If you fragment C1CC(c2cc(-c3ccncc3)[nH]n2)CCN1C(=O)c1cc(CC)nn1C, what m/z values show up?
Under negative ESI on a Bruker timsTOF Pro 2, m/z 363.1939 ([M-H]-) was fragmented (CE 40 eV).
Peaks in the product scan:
198.1038 <100%>
210.1032 <32%>
363.1945 <13%>
183.0795 <6%>
